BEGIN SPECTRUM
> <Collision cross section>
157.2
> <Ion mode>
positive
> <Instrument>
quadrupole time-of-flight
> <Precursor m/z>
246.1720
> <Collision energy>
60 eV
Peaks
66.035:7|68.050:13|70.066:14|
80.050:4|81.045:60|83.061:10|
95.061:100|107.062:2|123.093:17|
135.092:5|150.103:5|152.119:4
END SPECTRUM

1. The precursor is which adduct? [M+H]+
2. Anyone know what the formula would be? C13H19N5
3. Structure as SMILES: Cc1n[nH]cc1CN1CCCC(c2ccn[nH]2)C1
